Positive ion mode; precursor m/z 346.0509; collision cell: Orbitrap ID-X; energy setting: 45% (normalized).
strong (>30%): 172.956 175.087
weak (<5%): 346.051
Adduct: [M+H]+
Candidate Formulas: C17H13Cl2N3O (+0.2 ppm), C16H7N7OS (+1.0 ppm), C7H15F4N3O4S2 (-1.1 ppm), C13H8FN7O2S (-2.3 ppm), C17H9F2NO5 (-3.6 ppm); 56 CHNOPSFCl formulas within 5 ppm
Formula: C17H13Cl2N3O
Smiles: Cc1cc(C)c2ccc(NC(=O)c3ccc(Cl)cc3Cl)nc2n1
Name: 2,4-dichloro-N-(5,7-dimethyl-1,8-naphthyridin-2-yl)benzamide
